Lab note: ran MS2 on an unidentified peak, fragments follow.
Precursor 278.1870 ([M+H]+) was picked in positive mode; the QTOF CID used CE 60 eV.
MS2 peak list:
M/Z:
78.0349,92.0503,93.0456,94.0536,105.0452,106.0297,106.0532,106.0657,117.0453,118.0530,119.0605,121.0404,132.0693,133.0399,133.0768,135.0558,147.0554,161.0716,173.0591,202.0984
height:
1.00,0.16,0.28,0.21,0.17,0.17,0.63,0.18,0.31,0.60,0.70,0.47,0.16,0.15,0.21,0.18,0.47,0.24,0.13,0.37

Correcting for [M+H]+, the parent compound comes out at 278.1870 - 1.0073 = 277.1797 Da.
Candidates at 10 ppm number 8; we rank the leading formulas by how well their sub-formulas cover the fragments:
C15H23N3O2 +2.5 ppm, 93%
C8H20FN9O +8.1 ppm, 42%
C10H24ClN7 +5.6 ppm, 23%
C15H23N3O2 was retained as the molecular formula: +2.5 ppm, RDBE 6, best fragment agreement.
Subformula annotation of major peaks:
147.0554 C8H7N2O+, loss of C7H17NO
119.0605 C7H7N2+, loss of C8H17NO2
118.0530 C7H6N2+, loss of C8H18NO2
106.0532 C6H6N2+, loss of C9H18NO2
78.0349 C5H4N+, loss of C10H20N2O2
Possible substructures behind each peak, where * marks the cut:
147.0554 *CC(O)CNc1ccc(*)cn1
106.0532 *CNc1ccc(*)cn1
78.0349 *c1ccc(*)nc1
Pretty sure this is C=CCNC(=O)c1ccc(NCC(O)CC(C)C)nc1 - formula checks out as C15H23N3O2.
